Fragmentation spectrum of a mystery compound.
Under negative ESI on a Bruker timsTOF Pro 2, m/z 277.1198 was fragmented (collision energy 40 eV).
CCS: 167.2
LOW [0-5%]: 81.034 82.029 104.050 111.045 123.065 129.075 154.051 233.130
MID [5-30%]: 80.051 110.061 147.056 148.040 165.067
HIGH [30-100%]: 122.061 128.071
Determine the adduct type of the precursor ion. [M-H]-
Calc. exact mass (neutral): 278.1267
Give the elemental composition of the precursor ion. C14H17N2O4-
Calculated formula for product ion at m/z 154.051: C7H8NO3-
Suggest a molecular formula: C14H18N2O4
Which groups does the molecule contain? carboxylic acid; amide; pyridine
Chemical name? (1S,3R)-3-(4,6-dimethyl-2-oxo-1,2-dihydropyridine-3-amido)cyclopentane-1-carboxylic acid
Any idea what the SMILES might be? Cc1cc(C)c(C(=O)NC2CCC(C(=O)O)C2)c(=O)[nH]1
